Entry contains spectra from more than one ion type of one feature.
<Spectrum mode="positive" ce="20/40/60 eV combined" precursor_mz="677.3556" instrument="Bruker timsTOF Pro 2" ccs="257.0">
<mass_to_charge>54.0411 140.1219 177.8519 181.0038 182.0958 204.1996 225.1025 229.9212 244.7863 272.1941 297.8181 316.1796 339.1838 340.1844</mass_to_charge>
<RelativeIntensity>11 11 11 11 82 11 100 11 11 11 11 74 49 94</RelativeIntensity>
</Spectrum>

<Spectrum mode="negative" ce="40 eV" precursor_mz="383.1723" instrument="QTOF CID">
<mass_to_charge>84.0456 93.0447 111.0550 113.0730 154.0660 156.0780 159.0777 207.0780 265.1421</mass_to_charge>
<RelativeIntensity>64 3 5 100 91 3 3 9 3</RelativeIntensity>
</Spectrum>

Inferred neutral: 338.1742 from 677.3556 as [2M+H]+; 338.1741 from 383.1723 as [M+HCOO]-
FORMULA	C19H22N4O2
FRAGMENTS	from the [2M+H]+ precursor, 225.1025 C14H13N2O+; 182.0958 C13H12N+
SMILES	CC(=O)NC1CN(C(=O)NC(C)c2ccc(-c3ccncc3)cc2)C1
